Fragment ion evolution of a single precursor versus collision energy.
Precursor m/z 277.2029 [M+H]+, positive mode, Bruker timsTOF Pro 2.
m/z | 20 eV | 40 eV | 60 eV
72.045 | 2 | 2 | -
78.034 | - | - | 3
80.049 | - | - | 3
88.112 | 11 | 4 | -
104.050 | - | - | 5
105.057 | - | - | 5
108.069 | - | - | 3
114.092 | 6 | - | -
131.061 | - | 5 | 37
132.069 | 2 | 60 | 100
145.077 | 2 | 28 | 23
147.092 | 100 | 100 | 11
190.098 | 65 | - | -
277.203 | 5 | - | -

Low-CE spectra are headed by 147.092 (C9H11N2+); high-CE spectra are headed by 132.069 (C8H8N2+).
- Major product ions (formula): 190.098 C10H12N3O+, 147.092 C9H11N2+, 145.077 C9H9N2+, 132.069 C8H8N2+, 131.061 C8H7N2+, 88.112 C5H14N+
- What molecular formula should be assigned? C15H24N4O
- Structure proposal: CCN(C(=O)NC(c1nccc(C)n1)C1CC1)C(C)C
